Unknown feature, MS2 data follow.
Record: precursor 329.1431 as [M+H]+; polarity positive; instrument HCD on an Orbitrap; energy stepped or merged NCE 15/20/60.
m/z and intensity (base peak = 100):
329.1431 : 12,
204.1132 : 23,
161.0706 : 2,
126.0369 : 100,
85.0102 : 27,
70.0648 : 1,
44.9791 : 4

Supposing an [M+H]+ ion, M works out to 329.1431 - 1.0073 = 328.1358 Da.
Only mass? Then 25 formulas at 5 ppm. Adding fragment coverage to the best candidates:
C17H20N4OS +0.1 ppm, 100%
C9H22ClFN8S -0.7 ppm, 99%
C14H21FN4O2S -3.4 ppm, 100%
C15H25N2O2PS -4.9 ppm, 86%
Coverage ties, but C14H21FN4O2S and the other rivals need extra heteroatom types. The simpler C17H20N4OS is right (+0.1 ppm; RDBE 10).
Can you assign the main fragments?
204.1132 C11H14N3O+, loss of C6H7NS
126.0369 C6H8NS+, loss of C11H13N3O
These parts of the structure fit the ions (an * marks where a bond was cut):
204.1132 *N1CCN(c2nc3ccccc3o2)CC1
126.0369 *Cc1sc(C)nc1C
This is 2-{4-[(2,4-dimethyl-1,3-thiazol-5-yl)methyl]piperazin-1-yl}-1,3-benzoxazole (C17H20N4OS): Cc1nc(C)c(CN2CCN(c3nc4ccccc4o3)CC2)s1
